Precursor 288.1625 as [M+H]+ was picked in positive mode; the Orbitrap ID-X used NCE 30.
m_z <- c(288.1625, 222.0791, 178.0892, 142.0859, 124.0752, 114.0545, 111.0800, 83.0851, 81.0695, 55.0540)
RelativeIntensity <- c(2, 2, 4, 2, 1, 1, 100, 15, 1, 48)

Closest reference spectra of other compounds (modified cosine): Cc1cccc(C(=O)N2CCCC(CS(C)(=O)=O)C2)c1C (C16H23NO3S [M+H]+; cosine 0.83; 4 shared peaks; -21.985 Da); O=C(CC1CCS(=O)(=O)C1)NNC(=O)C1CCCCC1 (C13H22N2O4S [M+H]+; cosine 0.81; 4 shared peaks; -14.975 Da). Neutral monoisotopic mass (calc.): 287.1555. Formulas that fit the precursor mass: C14H25NO3S (-1.0 ppm), C15H18FN5 (+2.1 ppm), C11H23F2NO5 (+2.8 ppm), C14H23ClFN3 (-4.3 ppm), C7H22FN7O2S (+4.4 ppm); 6 CHNOPSFCl formulas within 5 ppm. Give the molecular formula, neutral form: C14H25NO3S. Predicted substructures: amide; sulfone. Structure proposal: CCCC1(C(=O)N2CCCC(S(C)(=O)=O)CC2)CC1.
